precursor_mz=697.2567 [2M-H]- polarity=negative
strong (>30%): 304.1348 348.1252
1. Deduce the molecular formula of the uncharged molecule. C18H20FNO5
2. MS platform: Bruker timsTOF Pro 2
3. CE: 40 eV
4. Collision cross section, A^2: 261.3
